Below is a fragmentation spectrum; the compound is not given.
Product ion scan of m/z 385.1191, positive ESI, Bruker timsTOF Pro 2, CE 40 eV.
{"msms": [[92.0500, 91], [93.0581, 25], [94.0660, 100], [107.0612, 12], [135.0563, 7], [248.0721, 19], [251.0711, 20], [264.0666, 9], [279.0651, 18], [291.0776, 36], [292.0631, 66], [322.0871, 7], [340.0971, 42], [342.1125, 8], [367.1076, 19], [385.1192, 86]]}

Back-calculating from [M+H]+, 385.1191 - 1.0073 yields a neutral mass of 384.1118 Da.
Tolerance 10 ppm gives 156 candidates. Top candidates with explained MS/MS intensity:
C16H16N8O2S +0.3 ppm, 100%
C17H22Cl2N4O2 -0.4 ppm, 100%
C20H17FN2O5 -0.8 ppm, 100%
C23H16N2O4 +2.1 ppm, 100%
Result: C23H16N2O4 (+2.1 ppm, RDBE 17). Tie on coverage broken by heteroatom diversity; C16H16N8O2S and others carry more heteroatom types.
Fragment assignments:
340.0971 C22H14NO3+, loss of formamide (or NH3 + CO) (CH3NO)
292.0631 C17H10NO4+, loss of C6H7N
291.0776 C17H11N2O3+, loss of C6H6O
94.0660 C6H8N+, loss of C17H9NO4
92.0500 C6H6N+, loss of C17H11NO4
ID: O=C1c2oc3ccccc3c(=O)c2C(c2ccc(O)cc2)N1Cc1cccnc1  FORMULA: C23H16N2O4
